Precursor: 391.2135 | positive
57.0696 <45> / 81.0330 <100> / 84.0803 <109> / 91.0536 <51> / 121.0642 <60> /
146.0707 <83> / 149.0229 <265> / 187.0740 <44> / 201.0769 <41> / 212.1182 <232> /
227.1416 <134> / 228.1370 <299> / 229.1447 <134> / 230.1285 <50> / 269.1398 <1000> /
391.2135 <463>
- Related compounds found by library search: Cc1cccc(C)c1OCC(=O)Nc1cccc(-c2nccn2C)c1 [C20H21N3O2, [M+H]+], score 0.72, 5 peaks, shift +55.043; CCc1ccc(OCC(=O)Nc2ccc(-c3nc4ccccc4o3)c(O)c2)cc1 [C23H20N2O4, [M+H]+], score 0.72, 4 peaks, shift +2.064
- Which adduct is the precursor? [M+H]+
- Which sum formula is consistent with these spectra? C23H26N4O2
- Assign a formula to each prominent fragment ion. 269.1398 C15H17N4O+, 229.1447 C13H17N4+, 212.1182 C13H14N3+
- Which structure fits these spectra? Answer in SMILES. COc1ccc(CCC(=O)Nc2ccc3ncnc(N4CCCCC4)c3c2)cc1
- Identified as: 3-(4-METHOXYPHENYL)-N-[4-(PIPERIDIN-1-YL)QUINAZOLIN-6-YL]PROPANAMIDE
- Instrument: Orbitrap ID-X
- CE: NCE 60
